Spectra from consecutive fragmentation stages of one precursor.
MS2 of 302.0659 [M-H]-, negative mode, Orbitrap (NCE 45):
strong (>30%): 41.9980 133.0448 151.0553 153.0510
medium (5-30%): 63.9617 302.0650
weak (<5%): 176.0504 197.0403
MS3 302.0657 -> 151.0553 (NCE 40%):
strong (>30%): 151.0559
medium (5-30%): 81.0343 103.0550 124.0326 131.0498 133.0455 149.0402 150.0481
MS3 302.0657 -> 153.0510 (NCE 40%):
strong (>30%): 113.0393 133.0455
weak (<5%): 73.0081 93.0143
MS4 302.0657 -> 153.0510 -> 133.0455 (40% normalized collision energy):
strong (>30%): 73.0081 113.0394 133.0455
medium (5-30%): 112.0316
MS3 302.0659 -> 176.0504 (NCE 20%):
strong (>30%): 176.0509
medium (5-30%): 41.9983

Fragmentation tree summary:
C13H14F2NO3S- -(C4H7NO3S)-> C9H7F2- -(FH)-> C9H6F-
Q: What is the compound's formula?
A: C13H15F2NO3S
Q: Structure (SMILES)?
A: c1(C(=O)NS(=O)(=O)CCC)cc(C2CC2)c(F)cc1F
